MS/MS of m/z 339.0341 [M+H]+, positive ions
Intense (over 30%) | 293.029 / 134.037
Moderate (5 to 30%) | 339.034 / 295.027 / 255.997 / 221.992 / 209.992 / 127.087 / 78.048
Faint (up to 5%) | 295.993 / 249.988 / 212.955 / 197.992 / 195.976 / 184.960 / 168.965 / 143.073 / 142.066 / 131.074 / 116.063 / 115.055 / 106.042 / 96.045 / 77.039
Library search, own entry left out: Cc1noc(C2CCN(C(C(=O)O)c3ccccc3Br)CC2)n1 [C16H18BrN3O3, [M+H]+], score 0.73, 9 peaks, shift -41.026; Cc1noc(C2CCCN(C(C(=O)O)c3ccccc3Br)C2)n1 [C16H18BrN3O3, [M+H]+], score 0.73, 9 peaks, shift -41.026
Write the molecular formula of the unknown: C14H15BrN2O3
Can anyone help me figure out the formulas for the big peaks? 293.029 C13H14BrN2O+; 255.997 C10H11BrNO2+; 209.992 C9H9BrN+; 134.037 C8H6O2+; 127.087 C6H11N2O+
Candidate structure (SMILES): Cc1conc1CN(C)C(C(=O)O)c1cccc(Br)c1
Common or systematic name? 2-(3-bromophenyl)-2-{methyl[(4-methyl-1,2-oxazol-3-yl)methyl]amino}acetic acid
Instrument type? Bruker timsTOF Pro 2
Which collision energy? 20/40/60 eV combined
CCS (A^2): 167.6
